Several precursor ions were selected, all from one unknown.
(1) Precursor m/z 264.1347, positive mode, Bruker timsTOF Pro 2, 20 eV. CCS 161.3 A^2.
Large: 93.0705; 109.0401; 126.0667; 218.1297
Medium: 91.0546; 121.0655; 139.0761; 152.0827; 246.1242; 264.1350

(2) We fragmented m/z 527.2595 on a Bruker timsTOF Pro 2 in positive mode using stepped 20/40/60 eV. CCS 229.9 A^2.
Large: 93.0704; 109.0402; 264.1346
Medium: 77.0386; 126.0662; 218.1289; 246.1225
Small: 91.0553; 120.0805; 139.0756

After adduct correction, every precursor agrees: 263.1274 from 264.1347 as [M+H]+, 263.1261 from 527.2595 as [2M+H]+.
Q: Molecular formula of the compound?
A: C13H17N3O3
Q: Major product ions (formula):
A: from the [2M+H]+ precursor, 264.1346 C13H18N3O3+; 246.1225 C13H16N3O2+; 126.0662 C5H8N3O+; 109.0402 C5H5N2O+; 93.0704 C7H9+
Q: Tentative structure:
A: Cc1c[nH]nc1C(=O)NC1CC2CC(C(=O)O)CC21
